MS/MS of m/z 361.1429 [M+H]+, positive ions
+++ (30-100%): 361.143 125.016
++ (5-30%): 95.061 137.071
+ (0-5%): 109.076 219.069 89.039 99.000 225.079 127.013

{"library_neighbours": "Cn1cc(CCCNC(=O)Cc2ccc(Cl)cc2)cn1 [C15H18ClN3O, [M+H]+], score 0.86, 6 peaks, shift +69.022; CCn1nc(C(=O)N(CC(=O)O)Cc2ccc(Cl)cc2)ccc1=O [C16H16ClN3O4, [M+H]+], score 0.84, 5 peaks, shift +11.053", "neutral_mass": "360.1353", "formula": "C18H21ClN4O2", "diagnostic_ions": "125.016 = chlorobenzyl", "smiles": "Cn1cncc1CCC(=O)N1CCN(Cc2ccc(Cl)cc2)C(=O)C1", "instrument": "Bruker timsTOF Pro 2", "collision_energy": "stepped 20/40/60 eV", "ccs": "174.6"}
